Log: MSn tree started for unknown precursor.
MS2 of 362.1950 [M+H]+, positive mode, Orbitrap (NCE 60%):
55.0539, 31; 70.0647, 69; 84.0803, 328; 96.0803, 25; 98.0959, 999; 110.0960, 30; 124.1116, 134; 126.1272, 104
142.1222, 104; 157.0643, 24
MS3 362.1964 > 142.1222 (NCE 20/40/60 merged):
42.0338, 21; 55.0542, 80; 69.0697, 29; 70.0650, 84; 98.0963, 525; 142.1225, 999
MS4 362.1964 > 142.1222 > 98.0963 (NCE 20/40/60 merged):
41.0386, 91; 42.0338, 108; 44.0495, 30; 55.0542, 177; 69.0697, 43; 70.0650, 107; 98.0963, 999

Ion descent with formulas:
C20H28NO5+ -(C12H12O4)-> C8H16NO+ -(C2H4O)-> C6H12N+
1. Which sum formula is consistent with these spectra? C20H27NO5
2. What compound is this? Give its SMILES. CCOC(=O)c1oc2cccc(OCC(O)CN3CCCCC3)c2c1C
3. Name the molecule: Ethyl 4-(2-hydroxy-3-(1-piperidinyl)propoxy)-3-methyl-1-benzofuran-2-carboxylate
